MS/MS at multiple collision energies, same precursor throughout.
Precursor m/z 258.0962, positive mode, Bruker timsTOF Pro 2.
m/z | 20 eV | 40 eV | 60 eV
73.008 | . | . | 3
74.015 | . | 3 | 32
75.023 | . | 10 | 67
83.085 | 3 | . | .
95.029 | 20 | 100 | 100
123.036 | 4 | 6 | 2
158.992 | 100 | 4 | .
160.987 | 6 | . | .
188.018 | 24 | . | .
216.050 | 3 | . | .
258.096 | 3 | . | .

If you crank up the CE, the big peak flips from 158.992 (C6H4FO2S+) to 95.029 (C6H4F+).
1. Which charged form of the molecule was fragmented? [M+H-NH3]+
2. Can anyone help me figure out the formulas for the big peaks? 188.018 C7H7FNO2S+; 158.992 C6H4FO2S+; 95.029 C6H4F+; 75.023 C6H3+; 74.015 C6H2+
3. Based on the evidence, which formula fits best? C12H19FN2O2S
4. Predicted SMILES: CCC(N)(CC)CNS(=O)(=O)c1ccc(F)cc1
